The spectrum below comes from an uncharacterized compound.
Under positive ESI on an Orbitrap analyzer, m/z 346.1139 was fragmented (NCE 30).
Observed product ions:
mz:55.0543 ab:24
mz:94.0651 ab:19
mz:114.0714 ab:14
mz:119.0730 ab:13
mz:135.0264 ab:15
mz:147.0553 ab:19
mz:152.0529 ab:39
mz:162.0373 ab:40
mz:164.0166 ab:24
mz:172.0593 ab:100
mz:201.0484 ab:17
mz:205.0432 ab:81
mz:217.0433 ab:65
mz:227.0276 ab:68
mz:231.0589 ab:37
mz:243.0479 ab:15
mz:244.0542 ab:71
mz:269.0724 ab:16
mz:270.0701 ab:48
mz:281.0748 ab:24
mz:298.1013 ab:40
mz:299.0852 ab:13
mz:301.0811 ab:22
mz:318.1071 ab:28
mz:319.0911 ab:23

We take [M+H]+, so the intact neutral weighs 346.1139 - 1.0073 = 345.1066 Da.
32 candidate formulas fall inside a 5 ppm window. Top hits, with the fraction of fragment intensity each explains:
C8H18ClF2N9S +1.1 ppm, 95%
C10H15F4N5O4 +1.8 ppm, 88%
C16H16FN5OS +1.9 ppm, 98%
Taking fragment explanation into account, C16H16FN5OS ranks highest (+1.9 ppm; RDBE 11).
Peak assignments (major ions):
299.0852 C14H13N5OS+, loss of C2H4F
205.0432 C10H9N2OS+, loss of C6H8FN3
162.0373 C9H8NS+, loss of C7H9FN4O
94.0651 C6H8N+, loss of C10H9FN4OS
55.0543 C4H7+, loss of C12H10FN5OS
Give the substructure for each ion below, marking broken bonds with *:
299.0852 *CCn1cc(-c2csc(-c3cccc(C(N)=O)c3)n2)nn1
205.0432 *c1csc(-c2cccc(C(N)=O)c2)n1
162.0373 *c1cccc(-c2nc(*)cs2)c1
55.0543 *CCCC*
Structure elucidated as NC(=O)c1cccc(-c2nc(-c3cn(CCCCF)nn3)cs2)c1; its formula is C16H16FN5OS.
